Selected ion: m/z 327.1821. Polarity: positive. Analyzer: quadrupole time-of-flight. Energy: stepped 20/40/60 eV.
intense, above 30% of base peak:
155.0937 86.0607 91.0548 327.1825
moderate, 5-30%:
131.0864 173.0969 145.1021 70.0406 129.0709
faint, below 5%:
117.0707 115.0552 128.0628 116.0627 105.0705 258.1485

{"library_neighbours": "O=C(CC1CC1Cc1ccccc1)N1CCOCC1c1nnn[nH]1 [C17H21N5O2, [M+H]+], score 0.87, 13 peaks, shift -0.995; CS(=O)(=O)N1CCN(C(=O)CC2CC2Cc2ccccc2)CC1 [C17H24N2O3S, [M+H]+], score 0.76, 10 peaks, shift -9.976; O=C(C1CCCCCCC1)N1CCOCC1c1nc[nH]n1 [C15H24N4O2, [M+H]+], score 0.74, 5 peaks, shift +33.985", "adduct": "[M+H]+", "candidate_formulas": "C18H22N4O2 (+1.7 ppm), C18H30OS2 (+3.1 ppm), C14H30O6S (-4.6 ppm); 34 CHNOPSFCl formulas within 10 ppm", "formula": "C18H22N4O2", "precursor_ion": "C18H23N4O2+", "rdbe": "10", "name": "rac-2-[(1R,2R)-2-benzylcyclopropyl]-1-[3-(1H-1,2,4-triazol-3-yl)morpholin-4-yl]ethan-1-one", "smiles": "O=C(CC1CC1Cc1ccccc1)N1CCOCC1c1nc[nH]n1"}
